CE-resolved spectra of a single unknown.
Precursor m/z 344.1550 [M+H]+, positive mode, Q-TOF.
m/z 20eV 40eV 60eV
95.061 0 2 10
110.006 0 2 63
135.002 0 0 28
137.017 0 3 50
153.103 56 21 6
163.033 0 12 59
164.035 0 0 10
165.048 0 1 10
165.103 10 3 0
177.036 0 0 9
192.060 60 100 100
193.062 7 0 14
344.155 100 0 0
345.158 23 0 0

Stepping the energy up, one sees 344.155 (C17H22N5OS+) lose its lead to 192.060 (C9H10N3S+).
- Product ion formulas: 192.060 C9H10N3S+; 163.033 C8H7N2S+; 153.103 C8H13N2O+; 137.017 C6H5N2S+; 135.002 C6H3N2S+
- MolecularFormula: C17H21N5OS
- What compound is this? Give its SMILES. CCc1nc(NCC2CCOC2c2ccnn2C)c2ccsc2n1
